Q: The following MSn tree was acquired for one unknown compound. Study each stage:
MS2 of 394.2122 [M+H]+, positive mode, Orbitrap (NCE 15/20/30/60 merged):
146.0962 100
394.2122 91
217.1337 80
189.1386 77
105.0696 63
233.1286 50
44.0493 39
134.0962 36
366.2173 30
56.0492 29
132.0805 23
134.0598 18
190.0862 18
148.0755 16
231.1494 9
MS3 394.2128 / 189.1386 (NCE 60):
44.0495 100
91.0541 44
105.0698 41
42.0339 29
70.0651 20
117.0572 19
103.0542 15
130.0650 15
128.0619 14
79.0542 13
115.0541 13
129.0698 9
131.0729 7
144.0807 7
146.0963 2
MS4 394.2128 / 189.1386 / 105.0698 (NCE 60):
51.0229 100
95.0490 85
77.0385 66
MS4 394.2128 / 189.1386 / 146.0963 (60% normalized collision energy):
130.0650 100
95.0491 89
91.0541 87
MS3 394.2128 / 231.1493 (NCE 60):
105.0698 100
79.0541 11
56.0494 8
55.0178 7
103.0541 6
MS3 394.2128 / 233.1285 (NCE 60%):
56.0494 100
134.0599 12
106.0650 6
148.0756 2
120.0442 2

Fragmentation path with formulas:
C23H28N3O3+, minus C11H11NO3 gives C12H17N2+, minus C4H8N2 gives C8H9+
C23H28N3O3+, minus C11H11NO3 gives C12H17N2+, minus C2H5N gives C10H12N+
C23H28N3O3+, minus C9H9NO2 gives C14H19N2O+
C23H28N3O3+, minus C10H11NO gives C13H17N2O2+
Which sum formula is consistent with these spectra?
C23H27N3O3
What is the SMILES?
O=C1NCCCN(CCC(=O)N2CCOc3ccccc32)C1Cc1ccccc1
Identify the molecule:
3-benzyl-4-[3-(3,4-dihydro-2H-1,4-benzoxazin-4-yl)-3-oxopropyl]-1,4-diazepan-2-one
